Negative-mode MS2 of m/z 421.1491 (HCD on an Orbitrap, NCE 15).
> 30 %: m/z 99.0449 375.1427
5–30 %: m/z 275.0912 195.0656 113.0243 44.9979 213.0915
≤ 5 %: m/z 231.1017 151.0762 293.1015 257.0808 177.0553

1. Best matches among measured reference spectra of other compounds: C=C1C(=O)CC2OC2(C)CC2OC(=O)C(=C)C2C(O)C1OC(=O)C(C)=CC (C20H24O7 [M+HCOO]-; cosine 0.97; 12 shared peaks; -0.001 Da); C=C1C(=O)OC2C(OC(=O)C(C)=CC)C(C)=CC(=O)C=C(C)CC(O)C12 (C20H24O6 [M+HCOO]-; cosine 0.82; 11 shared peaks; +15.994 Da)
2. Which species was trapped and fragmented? [M+HCOO]-
3. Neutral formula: C20H24O7
